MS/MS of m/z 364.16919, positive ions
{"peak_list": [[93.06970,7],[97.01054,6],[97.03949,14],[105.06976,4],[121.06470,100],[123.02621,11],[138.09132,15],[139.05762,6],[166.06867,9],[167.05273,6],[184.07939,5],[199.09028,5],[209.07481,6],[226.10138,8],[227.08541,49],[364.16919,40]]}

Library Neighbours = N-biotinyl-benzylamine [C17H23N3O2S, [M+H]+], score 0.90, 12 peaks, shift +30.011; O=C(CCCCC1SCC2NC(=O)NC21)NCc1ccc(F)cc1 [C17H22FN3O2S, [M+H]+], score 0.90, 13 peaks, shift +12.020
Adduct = [M+H]+
Neutral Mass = 363.1617
Candidate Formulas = C18H25N3O3S (+0.7 ppm), C16H27FNO5P (+2.3 ppm), C15H29ClF3NOS (+2.4 ppm), C14H29F3NO2PS (+2.9 ppm), C11H28ClFN5O3P (+4.6 ppm); 35 CHNOPSFCl formulas within 5 ppm
Formula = C18H25N3O3S
Class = Organoheterocyclic compounds / Biotin and derivatives
Groups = amide, phenol, urea, thioether, benzene ring
Name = Biotinyl tyramide
Smiles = O=C(CCCCC1SCC2NC(=O)NC21)NCCc1ccc(O)cc1
Instrument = Orbitrap ID-X
Collision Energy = merged NCE 20/45/60
